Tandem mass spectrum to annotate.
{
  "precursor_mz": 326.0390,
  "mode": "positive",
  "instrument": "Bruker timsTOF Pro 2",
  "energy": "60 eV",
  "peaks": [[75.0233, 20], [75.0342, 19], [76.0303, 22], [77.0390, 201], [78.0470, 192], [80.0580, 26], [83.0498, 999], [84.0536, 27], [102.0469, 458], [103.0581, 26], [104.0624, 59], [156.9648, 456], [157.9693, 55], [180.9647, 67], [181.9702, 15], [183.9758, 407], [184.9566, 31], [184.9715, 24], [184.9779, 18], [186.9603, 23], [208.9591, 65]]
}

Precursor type [M+H]+; M(neutral) = 326.0390 - 1.0073 = 325.0317 Da.
Elemental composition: C14H16BrNO3, +1.1 ppm, RDBE 7.
Formulas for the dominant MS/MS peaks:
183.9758 C7H7BrN+, loss of C7H10O3
156.9648 C6H6Br+, loss of C8H11NO3
102.0469 C8H6+, loss of C6H11BrNO3
83.0498 C5H7O+, loss of C9H10BrNO2
77.0390 C6H5+, loss of C8H12BrNO3; phenyl
Putative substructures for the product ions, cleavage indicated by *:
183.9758 *NC(*)c1cccc(Br)c1
156.9648 *c1cccc(Br)c1
83.0498 *C(=O)C1CC1C
77.0390 *c1cccc(*)c1
Formula C14H16BrNO3 - structure CC1CC1C(=O)NC(CC(=O)O)c1cccc(Br)c1.
